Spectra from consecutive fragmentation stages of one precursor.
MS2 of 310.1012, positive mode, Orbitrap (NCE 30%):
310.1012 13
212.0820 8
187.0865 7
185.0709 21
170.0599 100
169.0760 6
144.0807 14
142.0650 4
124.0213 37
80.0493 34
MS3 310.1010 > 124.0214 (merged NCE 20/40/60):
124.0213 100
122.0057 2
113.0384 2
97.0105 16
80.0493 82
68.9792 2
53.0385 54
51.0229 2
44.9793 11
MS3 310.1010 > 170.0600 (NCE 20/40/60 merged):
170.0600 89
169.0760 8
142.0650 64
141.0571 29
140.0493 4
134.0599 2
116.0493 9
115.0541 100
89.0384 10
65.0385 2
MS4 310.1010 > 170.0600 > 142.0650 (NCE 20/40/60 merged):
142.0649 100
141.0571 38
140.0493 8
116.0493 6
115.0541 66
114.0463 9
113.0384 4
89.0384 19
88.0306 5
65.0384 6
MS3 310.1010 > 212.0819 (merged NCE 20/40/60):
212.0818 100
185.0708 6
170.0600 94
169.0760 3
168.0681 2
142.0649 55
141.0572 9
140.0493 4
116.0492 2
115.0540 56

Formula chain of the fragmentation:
C17H16N3OS+ -(C11H10N2O)-> C6H6NS+
C17H16N3OS+ -(C6H8N2S)-> C11H8NO+ -(CO)-> C10H8N+
C17H16N3OS+ -(C5H6S)-> C12H10N3O+
Question: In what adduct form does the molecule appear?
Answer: [M+H]+
Question: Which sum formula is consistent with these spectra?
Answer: C17H15N3OS
Question: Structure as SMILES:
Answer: Cc1ccsc1C=NNC(=O)c1ccc(-n2cccc2)cc1
